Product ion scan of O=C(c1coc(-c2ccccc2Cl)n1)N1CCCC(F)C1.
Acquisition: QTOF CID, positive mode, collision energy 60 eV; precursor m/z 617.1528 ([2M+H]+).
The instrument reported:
	206.000 ... 100% = C10H5ClNO2+
	150.011 ... 13% = C8H5ClN+
	235.027 ... 8% = C11H8ClN2O2+
Ion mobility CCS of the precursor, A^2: 219.3
